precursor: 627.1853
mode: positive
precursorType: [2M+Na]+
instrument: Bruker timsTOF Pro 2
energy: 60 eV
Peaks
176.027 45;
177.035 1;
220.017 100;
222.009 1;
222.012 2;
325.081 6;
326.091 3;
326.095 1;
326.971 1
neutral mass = 302.0977
formula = C17H18O3S
smiles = Cc1ccccc1CS(=O)Cc1cccc2c1OCCO2
